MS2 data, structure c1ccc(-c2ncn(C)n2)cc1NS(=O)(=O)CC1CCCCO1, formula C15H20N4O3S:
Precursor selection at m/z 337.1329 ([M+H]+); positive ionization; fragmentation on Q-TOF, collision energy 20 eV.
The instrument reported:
# > 30 %
174.091	337.133 [C15H21N4O3S+]
# 5–30 %
81.071 [C6H9+]	187.098	273.172
